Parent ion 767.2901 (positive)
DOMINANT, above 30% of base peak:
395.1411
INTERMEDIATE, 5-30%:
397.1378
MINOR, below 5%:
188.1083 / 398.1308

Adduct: [2M+Na]+. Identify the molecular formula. C20H24N2O3S. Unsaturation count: 10. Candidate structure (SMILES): Cc1ccc(C)c(S(=O)(=O)NC(CN2CCCC2=O)c2ccccc2)c1. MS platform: Bruker timsTOF Pro 2. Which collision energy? 40 eV. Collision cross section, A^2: 263.9.
